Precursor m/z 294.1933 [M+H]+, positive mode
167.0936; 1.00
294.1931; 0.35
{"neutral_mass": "293.1852", "formula": "C14H23N5O2", "fragments": "167.0936 C7H11N4O+", "smiles": "n12c(nn(C)c1=O)CN(CC(=O)N1CCCCC1C)CC2", "instrument": "Bruker timsTOF Pro 2", "collision_energy": "20 eV", "ccs": "176.4"}
